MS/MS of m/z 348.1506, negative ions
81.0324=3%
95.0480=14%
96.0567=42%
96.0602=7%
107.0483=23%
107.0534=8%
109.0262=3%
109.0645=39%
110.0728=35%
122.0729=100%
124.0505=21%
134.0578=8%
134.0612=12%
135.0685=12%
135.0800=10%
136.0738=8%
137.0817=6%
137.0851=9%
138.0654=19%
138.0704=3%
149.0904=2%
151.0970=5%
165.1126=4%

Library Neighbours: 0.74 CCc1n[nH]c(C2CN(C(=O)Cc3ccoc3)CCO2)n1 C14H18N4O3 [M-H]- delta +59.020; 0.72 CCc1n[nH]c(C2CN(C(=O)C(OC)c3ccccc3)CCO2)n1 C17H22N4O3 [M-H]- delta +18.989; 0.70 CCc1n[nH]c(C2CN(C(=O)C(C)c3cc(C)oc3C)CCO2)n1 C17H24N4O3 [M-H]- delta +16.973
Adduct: [M-H]-
Formula: C16H23N5O2S
Fragments: 138.0654 C6H8N3O-; 134.0578 C6H6N4-; 124.0505 C5H6N3O-; 110.0728 C5H8N3-; 96.0567 C4H6N3-
Rdbe: 8
Smiles: CCc1n[nH]c(C2CN(CC(=O)NCCc3ccsc3)CCO2)n1
Name: 2-[2-(3-ethyl-1H-1,2,4-triazol-5-yl)morpholin-4-yl]-N-[2-(thiophen-3-yl)ethyl]acetamide
Instrument: Bruker timsTOF Pro 2
Collision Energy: 60 eV
Ccs: 181.9
